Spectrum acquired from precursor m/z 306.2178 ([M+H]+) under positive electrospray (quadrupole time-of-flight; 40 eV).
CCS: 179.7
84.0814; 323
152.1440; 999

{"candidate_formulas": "C17H27N3O2 (+0.6 ppm), C12H28ClN7 (+3.4 ppm), C16H32ClNO2 (-5.4 ppm), C10H24FN9O (+5.7 ppm), C15H26F3N3 (+8.7 ppm); 9 CHNOPSFCl formulas within 10 ppm", "formula": "C17H27N3O2", "fragments": "152.1440 C10H18N+, 84.0814 C5H10N+", "smiles": "C1CCC(N2CCCCC2c2nnc(C3CCOCC3)o2)C1"}
